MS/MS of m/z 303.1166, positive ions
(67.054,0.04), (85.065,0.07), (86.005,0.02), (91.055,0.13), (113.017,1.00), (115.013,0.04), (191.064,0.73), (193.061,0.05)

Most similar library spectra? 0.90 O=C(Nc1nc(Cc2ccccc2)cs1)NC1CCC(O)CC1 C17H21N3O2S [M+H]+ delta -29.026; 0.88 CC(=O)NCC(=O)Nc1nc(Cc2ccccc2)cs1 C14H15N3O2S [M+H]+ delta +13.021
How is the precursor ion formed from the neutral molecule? [M+H]+
Possible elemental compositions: C16H18N2O2S (+1.4 ppm), C8H14F4N6O2 (-7.0 ppm), C10H18ClF3N4O (-9.3 ppm), C13H20Cl2N4 (+9.3 ppm), C13H22N2O2S2 (-9.8 ppm); 49 CHNOPSFCl formulas within 10 ppm
Molecular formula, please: C16H18N2O2S
In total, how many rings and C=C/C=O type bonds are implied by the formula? 9
Proposed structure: O=C(Nc1nc(Cc2ccccc2)cs1)C1CCOCC1
Instrument: Bruker timsTOF Pro 2
Energy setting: 40 eV
CCS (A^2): 171.8
